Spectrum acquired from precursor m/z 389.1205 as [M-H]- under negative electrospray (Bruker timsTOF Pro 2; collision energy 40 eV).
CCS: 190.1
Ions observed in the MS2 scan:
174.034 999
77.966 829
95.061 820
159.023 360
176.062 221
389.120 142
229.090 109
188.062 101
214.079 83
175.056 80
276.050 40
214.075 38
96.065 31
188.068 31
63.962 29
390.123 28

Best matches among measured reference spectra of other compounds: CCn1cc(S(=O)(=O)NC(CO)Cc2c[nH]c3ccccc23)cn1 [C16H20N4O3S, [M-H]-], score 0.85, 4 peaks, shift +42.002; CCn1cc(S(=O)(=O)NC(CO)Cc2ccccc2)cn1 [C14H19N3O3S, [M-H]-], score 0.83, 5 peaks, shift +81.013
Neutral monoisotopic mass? 390.1274
Formula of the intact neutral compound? C17H19FN6O2S
Best-matching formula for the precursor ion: C17H18FN6O2S-
Write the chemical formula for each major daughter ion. 229.090 C12H10FN4-, 214.079 C12H9FN3-, 174.034 C5H8N3O2S-, 159.023 C5H7N2O2S-, 95.061 C5H7N2-, 77.966 NO2S-
Write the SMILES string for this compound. CCn1cc(S(=O)(=O)NC2CCc3nnc(-c4ccc(F)cc4)n3C2)cn1
Identity: 1-ethyl-N-[3-(4-fluorophenyl)-5H,6H,7H,8H-[1,2,4]triazolo[4,3-a]pyridin-6-yl]-1H-pyrazole-4-sulfonamide
